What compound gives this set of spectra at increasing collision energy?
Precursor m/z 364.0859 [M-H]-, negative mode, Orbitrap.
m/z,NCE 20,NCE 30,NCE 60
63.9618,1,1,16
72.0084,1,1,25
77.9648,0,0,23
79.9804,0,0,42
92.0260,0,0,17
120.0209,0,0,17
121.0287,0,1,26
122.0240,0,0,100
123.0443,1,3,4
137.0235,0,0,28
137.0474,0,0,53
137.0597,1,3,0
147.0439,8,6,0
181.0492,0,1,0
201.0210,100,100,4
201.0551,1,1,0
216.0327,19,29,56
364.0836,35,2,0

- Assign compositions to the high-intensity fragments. 216.0327 C8H10NO4S-, 121.0287 C7H5O2-, 120.0209 C7H4O2-, 92.0260 C6H4O-, 79.9804 H2NO2S-, 77.9648 NO2S-, 72.0084 C2H2NO2-, 63.9618 O2S-
- Identify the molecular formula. C17H19NO6S
- Structure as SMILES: COc1ccc(OC)c(S(=O)(=O)NC(Cc2ccccc2)C(=O)O)c1
